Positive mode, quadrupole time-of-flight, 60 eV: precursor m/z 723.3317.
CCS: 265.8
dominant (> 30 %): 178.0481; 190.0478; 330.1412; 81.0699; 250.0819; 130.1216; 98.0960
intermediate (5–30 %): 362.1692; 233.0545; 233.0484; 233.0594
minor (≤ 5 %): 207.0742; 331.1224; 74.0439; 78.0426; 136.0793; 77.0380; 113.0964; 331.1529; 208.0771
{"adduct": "[2M+H]+", "formula": "C16H22F3N3O3", "fragments": "190.0478 C8H7F3NO+, 130.1216 C7H16NO+, 81.0699 C6H9+", "smiles": "FC(F)(F)COc1ccc(CNC(=O)NC2CCC(OC)CC2)cn1", "name": "3-(4-methoxycyclohexyl)-1-{[6-(2,2,2-trifluoroethoxy)pyridin-3-yl]methyl}urea"}
